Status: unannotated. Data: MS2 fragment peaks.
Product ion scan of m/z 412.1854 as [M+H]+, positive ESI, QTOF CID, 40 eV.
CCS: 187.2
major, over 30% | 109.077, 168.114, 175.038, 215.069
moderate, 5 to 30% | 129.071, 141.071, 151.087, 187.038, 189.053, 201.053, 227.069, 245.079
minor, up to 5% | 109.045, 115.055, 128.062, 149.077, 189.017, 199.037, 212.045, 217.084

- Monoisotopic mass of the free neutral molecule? 411.1770
- Give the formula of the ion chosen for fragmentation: C20H25F3N3O3+
- Peak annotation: 245.079 C12H12F3O2+, 227.069 C12H10F3O+, 215.069 C11H10F3O+, 201.053 C10H8F3O+, 189.053 C9H8F3O+
- Note: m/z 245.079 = C12H12F3O2+
- What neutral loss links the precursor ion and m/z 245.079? C8H13N3O
- What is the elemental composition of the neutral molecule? C20H24F3N3O3
- Hydrogen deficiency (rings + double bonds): 9
- Please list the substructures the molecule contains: amide, benzene ring, pyrazole, trifluoromethyl
- What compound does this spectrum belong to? 3-(1,5-dimethyl-1H-pyrazol-4-yl)-N-{4-[3-(trifluoromethoxy)phenyl]oxan-4-yl}propanamide
- Best-matching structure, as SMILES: Cc1c(CCC(=O)NC2(c3cccc(OC(F)(F)F)c3)CCOCC2)cnn1C
